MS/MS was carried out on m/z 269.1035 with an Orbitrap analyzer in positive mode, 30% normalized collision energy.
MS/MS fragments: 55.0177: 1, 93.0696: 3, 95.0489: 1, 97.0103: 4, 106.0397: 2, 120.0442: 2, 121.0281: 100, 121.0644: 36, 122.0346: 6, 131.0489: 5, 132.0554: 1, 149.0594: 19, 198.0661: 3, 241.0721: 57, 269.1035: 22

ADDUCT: [M+H]+
NEUTRAL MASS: 268.0960
PRECURSOR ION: C14H13N4O2+
FRAGMENTS: 241.0721 C12H9N4O2+; 121.0644 C8H9O+; 93.0696 C7H9+
FORMULA: C14H12N4O2
GROUPS: benzene ring; pyrimidine
SMILES: c1cncnc1-c1noc(-c2ccccc2OCC)n1
